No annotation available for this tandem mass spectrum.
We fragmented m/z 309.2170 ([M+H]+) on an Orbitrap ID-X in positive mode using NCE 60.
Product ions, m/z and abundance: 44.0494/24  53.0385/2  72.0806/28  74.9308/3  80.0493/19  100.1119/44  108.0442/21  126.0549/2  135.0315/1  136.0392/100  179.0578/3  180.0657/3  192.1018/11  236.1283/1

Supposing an [M+H]+ ion, M works out to 309.2170 - 1.0073 = 308.2097 Da.
Only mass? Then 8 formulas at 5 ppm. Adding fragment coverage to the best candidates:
C17H28N2O3 -0.9 ppm, 99%
C12H29ClN6O +1.9 ppm, 80%
C10H28N8OS -3.1 ppm, 45%
C10H25FN8O2 +4.1 ppm, 42%
C17H28N2O3 is favoured by the fragmentation data (-0.9 ppm; RDBE 5).
Explained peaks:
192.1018 C11H14NO2+, loss of C6H15NO
136.0392 C7H6NO2+, loss of C10H23NO
108.0442 C6H6NO+, loss of C11H23NO2
100.1119 C6H14N+, loss of C11H15NO3
80.0493 C5H6N+, loss of C12H23NO3
72.0806 C4H10N+, loss of C13H19NO3
44.0494 C2H6N+, loss of C15H23NO3
The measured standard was Oxybuprocaine (C17H28N2O3), SMILES CCCCOc1cc(C(=O)OCCN(CC)CC)ccc1N.
Ontology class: Benzoic acids and derivatives
